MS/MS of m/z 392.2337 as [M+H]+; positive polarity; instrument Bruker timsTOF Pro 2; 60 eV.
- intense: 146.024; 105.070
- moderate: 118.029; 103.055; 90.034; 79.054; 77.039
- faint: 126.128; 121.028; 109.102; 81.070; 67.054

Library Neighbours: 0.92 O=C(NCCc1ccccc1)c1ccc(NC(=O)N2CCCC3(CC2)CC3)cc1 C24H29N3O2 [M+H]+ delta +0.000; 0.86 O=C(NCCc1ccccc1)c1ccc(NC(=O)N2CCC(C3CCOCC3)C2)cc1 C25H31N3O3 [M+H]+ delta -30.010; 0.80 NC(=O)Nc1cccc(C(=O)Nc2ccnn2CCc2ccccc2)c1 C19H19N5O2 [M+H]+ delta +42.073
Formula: C24H29N3O2
Fragments: 146.024 C8H4NO2+; 105.070 C8H9+; 90.034 C6H4N+
Groups: amide; urea; benzene ring; pyrrolidine
Smiles: O=C(NCCc1ccccc1)c1ccc(NC(=O)N2CCC(C3CCC3)C2)cc1
Name: 3-cyclobutyl-N-{4-[(2-phenylethyl)carbamoyl]phenyl}pyrrolidine-1-carboxamide
